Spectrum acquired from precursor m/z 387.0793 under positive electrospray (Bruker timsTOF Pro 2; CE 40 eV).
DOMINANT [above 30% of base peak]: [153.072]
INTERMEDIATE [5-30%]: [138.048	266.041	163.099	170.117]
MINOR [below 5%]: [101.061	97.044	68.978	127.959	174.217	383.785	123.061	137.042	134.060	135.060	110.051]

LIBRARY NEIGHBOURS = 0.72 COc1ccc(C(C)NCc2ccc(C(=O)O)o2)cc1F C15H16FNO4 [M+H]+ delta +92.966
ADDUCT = [M+Na]+
CANDIDATE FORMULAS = C18H21O4PS (+0.7 ppm), C17H17FN2O4S (+2.1 ppm), C9H21FN4O6S2 (+3.9 ppm), C20H16N2O3S (+5.3 ppm), C18H18F2N2S2 (+5.9 ppm); 139 CHNOPSFCl formulas within 10 ppm
FORMULA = C17H17FN2O4S
FRAGMENTS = 153.072 C9H10FO+, 138.048 C8H7FO+
SMILES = COc1ccc(C(C)NS(=O)(=O)Cc2noc3ccccc23)cc1F
